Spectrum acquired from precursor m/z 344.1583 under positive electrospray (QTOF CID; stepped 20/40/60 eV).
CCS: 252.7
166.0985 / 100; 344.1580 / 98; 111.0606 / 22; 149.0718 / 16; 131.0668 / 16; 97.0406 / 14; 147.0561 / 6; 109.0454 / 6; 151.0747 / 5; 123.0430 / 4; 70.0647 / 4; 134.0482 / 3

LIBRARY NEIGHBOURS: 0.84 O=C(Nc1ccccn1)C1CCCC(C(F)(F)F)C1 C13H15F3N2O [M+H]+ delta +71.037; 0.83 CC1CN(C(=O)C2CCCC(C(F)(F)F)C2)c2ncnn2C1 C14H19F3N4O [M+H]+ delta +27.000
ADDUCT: [M+H]+
CANDIDATE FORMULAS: C16H20F3N3O2 (+0.8 ppm), C14H17N9O2 (+1.5 ppm), C18H27ClFNS (-7.7 ppm); 51 CHNOPSFCl formulas within 10 ppm
FORMULA: C16H20F3N3O2
FRAGMENTS: 131.0668 C7H9F2+; 111.0606 C7H8F+; 109.0454 C7H6F+; 70.0647 C4H8N+
DIAGNOSTIC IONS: 70.0647 = pyrrolinium (proline/pyrrolidine immonium)
SMILES: O=C(C1CCCC(C(F)(F)F)C1)N1CCCC1c1ccc(O)nn1
